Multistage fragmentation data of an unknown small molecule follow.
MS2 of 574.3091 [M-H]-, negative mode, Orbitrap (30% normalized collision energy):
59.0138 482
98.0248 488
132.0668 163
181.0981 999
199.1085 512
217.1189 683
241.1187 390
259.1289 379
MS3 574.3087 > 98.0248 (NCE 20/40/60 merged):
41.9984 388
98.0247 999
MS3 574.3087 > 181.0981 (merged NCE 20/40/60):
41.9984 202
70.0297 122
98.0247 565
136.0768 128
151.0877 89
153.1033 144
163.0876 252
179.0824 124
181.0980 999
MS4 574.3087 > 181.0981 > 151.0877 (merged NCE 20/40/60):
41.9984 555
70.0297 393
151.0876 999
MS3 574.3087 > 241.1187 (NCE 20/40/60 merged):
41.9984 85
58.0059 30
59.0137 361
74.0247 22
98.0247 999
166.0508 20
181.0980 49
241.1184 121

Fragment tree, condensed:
C25H44N5O10- -(C21H40N4O8)-> C4H4NO2-
C25H44N5O10- -(C16H31N3O8)-> C9H13N2O2- -(CH2O)-> C8H11N2O-
C25H44N5O10- -(C14H27N3O6)-> C11H17N2O4-
1. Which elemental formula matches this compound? C25H45N5O10
2. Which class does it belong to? Fatty amides
3. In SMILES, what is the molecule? ON(CCCCCNC(=O)CCC(=O)N(O)CCCCCNC(=O)CCC(=O)N(O)CCCCC(=O)O)C(C)=O
4. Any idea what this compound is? MFO-1
